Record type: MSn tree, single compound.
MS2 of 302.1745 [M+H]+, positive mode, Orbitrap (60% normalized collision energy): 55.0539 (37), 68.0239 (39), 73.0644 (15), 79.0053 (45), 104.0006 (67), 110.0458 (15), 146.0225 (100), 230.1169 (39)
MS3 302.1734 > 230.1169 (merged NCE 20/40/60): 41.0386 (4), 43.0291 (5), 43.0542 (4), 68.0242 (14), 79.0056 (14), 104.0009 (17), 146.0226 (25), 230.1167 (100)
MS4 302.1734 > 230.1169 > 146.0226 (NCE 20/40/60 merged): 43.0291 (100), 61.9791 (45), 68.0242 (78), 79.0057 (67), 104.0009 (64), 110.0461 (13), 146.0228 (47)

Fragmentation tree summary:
C13H25ClN5O+ -(C4H8O)-> C9H17ClN5+ -(C6H12)-> C3H5ClN5+
Formula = C13H24ClN5O
Smiles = CCCCCCNc1nc(Cl)nc(NC(C)(C)CO)n1
